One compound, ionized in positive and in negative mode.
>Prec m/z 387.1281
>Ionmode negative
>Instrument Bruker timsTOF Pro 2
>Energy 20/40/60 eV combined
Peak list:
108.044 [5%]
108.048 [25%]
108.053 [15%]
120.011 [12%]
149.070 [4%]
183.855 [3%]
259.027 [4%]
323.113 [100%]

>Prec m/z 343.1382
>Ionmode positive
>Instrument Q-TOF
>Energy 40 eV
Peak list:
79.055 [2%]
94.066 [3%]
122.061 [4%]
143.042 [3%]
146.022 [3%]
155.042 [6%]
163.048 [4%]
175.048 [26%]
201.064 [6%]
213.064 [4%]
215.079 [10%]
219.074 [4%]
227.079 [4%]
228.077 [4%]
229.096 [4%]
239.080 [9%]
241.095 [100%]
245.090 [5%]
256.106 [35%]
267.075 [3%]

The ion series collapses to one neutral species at 342.1299 from 387.1281 as [M+HCOO]-; 342.1309 from 343.1382 as [M+H]+.
Give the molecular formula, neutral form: C15H17F3N4O2
Fragment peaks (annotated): from the [M+HCOO]- precursor, 323.113 C15H14F3N4O-, 108.044 C6H6NO-
Structure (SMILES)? Cc1noc(CC2(O)CCCN(c3cccc(C(F)(F)F)n3)C2)n1
